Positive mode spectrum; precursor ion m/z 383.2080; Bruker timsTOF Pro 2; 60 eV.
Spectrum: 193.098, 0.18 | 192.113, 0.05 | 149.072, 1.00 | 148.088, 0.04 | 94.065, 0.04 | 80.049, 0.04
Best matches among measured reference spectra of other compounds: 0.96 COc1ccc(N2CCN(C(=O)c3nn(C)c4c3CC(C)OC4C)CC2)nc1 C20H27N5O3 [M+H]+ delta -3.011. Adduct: [M+H]+. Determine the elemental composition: C21H26N4O3. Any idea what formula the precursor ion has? C21H27N4O3+. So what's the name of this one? rac-1-(4-methylphenyl)-4-[(5R,7S)-1,5,7-trimethyl-1H,4H,5H,7H-pyrano[3,4-c]pyrazole-3-carbonyl]piperazin-2-one. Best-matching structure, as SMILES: Cc1ccc(N2CCN(C(=O)c3nn(C)c4c3CC(C)OC4C)CC2=O)cc1.
